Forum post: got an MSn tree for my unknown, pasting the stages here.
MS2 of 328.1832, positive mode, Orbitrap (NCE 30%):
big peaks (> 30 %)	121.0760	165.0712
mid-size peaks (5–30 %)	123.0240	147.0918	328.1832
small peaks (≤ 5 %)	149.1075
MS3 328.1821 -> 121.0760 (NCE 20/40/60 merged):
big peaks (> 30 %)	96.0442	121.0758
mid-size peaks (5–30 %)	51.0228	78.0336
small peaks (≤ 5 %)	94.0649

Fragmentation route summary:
C19H23FN3O+ -(C12H14FNO)-> C7H9N2+
Determine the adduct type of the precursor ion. [M+H]+
Q: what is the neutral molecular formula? C19H22FN3O
What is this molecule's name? Azaperone
Proposed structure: O=C(CCCN1CCN(c2ccccn2)CC1)c1ccc(F)cc1
